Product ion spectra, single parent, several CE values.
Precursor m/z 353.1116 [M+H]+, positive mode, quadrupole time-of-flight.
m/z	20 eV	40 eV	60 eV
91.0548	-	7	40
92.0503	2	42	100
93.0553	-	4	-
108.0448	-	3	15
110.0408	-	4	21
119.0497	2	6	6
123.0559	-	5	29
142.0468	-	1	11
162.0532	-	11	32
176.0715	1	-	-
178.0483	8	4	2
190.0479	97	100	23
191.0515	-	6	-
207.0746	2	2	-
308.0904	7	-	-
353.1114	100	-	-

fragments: 190.0479 C8H7F3NO+; 162.0532 C7H7F3N+; 142.0468 C7H6F2N+; 108.0448 C6H6NO+
formula: C17H15F3N2O3
smiles: O=C(NCc1cccnc1OCC(F)(F)F)C1Cc2ccccc2O1
